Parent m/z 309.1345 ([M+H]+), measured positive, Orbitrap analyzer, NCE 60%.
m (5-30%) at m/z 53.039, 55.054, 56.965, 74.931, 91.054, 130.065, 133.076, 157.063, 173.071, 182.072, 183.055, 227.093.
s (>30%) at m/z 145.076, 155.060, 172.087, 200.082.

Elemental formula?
C17H16N4O2
What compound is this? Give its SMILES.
COCC#CCn1cnc2c(cnn2-c2ccc(C)cc2)c1=O
